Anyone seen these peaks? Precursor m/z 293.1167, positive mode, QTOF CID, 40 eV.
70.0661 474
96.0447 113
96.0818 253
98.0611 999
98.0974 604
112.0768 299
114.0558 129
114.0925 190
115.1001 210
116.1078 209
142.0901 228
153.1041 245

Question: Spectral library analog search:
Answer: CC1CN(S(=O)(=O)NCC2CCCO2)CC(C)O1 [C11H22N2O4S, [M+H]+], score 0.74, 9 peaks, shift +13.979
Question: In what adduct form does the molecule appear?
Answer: [M+H]+
Question: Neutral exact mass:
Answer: 292.1093
Question: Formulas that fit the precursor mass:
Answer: C11H20N2O5S (+0.4 ppm), C10H18FN4O3P (-2.2 ppm), C9H17ClF4N4 (+5.6 ppm), C9H14F6N4 (-9.7 ppm); 39 CHNOPSFCl formulas within 10 ppm
Question: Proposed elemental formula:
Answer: C11H20N2O5S
Question: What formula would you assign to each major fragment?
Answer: 112.0768 C6H10NO+; 98.0974 C6H12N+; 98.0611 C5H8NO+; 96.0818 C6H10N+; 70.0661 C4H8N+
Question: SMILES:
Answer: O=S(=O)(N1CC(C)OC(C)C1)N1CCC(C(=O)O)C1
